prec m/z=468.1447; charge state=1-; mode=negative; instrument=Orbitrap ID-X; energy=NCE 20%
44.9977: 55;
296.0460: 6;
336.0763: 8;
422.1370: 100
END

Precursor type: [M+HCOO]-. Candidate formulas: C22H22ClN5O2 (+0.7 ppm), C21H22N5O3P (+1.1 ppm), C11H29N5O8S2 (+1.8 ppm), C20H27ClN3O3P (-3.2 ppm), C21H27Cl2N3O2 (-3.6 ppm); 87 CHNOPSFCl formulas within 5 ppm. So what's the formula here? C22H22ClN5O2. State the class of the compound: Benzodiazepines / 1,4-benzodiazepines. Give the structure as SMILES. CCNC(=O)CC1N=C(c2ccc(Cl)cc2)c2cc(OC)ccc2-n2c(C)nnc21.
